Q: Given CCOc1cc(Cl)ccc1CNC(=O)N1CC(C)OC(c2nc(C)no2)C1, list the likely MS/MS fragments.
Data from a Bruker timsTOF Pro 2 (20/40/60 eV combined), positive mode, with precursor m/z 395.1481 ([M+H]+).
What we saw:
77.0393 ... 0.048
105.0705 ... 0.082
125.0158 ... 0.244
134.0730 ... 0.046
141.0106 ... 0.235
141.0472 ... 0.062
169.0422 ... 1.000
Collision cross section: 189.6
